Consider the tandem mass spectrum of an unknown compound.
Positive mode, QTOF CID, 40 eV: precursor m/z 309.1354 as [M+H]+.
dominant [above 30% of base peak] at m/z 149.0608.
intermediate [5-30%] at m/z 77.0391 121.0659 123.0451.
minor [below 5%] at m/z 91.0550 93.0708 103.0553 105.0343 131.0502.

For [M+H]+ the neutral molecule weighs 309.1354 - 1.0073 = 308.1281.
Of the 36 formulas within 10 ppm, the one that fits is C17H16N4O2 (+2.6 ppm, RDBE 12).
Fragment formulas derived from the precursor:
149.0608 C9H9O2+, loss of C8H8N4
123.0451 C7H7O2+, loss of C10H10N4
121.0659 C8H9O+, loss of C9H8N4O
105.0343 C7H5O+, loss of C10H12N4O
77.0391 C6H5+, loss of C11H12N4O2; phenyl
ID: CN(Cc1ccc2c(c1)OCCO2)c1ccc2nccnc2n1  FORMULA: C17H16N4O2
